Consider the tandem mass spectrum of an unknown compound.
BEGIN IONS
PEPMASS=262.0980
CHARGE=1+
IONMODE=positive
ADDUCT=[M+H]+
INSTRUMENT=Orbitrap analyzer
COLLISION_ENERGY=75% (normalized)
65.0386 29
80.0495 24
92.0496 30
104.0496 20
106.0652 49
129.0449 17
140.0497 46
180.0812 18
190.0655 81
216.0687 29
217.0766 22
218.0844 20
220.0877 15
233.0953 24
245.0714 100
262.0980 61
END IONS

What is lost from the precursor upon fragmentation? H3N (ammonia) to 245.0714. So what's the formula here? C16H11N3O. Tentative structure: N=c1cc2oc3cc(N)ccc3nc-2c2ccccc12. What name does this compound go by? 9-amino-5-imino-5h-benzo[a]phenoxazine.
